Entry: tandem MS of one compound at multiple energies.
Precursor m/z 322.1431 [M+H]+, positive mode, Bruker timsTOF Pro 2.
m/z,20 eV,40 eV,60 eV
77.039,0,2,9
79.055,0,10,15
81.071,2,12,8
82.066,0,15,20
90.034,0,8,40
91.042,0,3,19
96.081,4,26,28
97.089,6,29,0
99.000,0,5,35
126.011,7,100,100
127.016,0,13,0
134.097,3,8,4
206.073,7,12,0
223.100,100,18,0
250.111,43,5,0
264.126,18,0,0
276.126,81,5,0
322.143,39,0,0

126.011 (C6H5ClN+) becomes the base peak at high energy, while 223.100 (C12H16ClN2+) holds that role at low energy.
{"fragments": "223.100 C12H16ClN2+; 206.073 C12H13ClN+; 126.011 C6H5ClN+; 97.089 C6H11N+; 96.081 C6H10N+; 91.042 C6H5N+; 90.034 C6H4N+; 82.066 C5H8N+", "formula": "C15H20ClN5O", "smiles": "OCc1cn(C2CCCCC2NCc2ccc(Cl)cn2)nn1"}
